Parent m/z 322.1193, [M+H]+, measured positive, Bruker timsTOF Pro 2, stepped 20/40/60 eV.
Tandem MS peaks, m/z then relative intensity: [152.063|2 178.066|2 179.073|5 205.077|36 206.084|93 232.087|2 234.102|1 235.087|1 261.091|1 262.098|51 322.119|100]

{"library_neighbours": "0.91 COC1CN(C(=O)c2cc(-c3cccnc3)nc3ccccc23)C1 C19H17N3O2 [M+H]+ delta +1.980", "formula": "C18H15N3O3", "fragments": "262.098 C16H12N3O+, 206.084 C14H10N2+, 205.077 C14H9N2+", "smiles": "COC(=O)CNC(=O)c1cc(-c2ccncc2)nc2ccccc12", "name": "methyl 2-{[2-(pyridin-4-yl)quinolin-4-yl]formamido}acetate"}
